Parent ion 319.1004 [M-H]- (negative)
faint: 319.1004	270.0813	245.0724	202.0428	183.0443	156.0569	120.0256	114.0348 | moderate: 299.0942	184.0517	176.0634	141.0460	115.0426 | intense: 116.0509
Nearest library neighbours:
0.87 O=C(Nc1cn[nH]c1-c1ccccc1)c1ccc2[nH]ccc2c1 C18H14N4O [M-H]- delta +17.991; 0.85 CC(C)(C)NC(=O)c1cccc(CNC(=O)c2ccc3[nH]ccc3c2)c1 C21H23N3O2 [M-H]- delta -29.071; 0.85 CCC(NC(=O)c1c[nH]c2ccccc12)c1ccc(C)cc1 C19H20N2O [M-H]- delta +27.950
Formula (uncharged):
C18H13FN4O
Main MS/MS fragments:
299.0942 C18H11N4O-; 184.0517 C10H6N3O-; 176.0634 C9H7FN3-; 141.0460 C9H5N2-; 116.0509 C8H6N-
Assigned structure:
O=C(Nc1c[nH]nc1-c1ccccc1F)c1ccc2[nH]ccc2c1
Can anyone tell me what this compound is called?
N-[3-(2-fluorophenyl)-1H-pyrazol-4-yl]-1H-indole-5-carboxamide
MS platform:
Bruker timsTOF Pro 2
Which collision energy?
40 eV
